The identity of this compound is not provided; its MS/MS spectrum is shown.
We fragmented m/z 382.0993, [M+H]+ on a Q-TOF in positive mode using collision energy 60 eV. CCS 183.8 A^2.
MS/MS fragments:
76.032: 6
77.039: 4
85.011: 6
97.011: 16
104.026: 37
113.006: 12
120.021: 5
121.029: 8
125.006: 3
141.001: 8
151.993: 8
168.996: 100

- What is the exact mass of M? 381.0914
- Precursor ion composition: C17H21ClN3O3S+
- Annotate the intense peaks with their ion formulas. 168.996 C7H5O3S+, 141.001 C6H5O2S+, 113.006 C5H5OS+, 97.011 C5H5S+, 76.032 C6H4+
- Characteristic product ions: 77.039 = phenyl
- Which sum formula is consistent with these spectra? C17H20ClN3O3S
- rdbe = 9
- Propose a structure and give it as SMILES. CCCS(=O)(=O)c1ccccc1C(=O)N1CCC(n2cc(Cl)cn2)C1
- Common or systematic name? 4-chloro-1-{1-[2-(propane-1-sulfonyl)benzoyl]pyrrolidin-3-yl}-1H-pyrazole
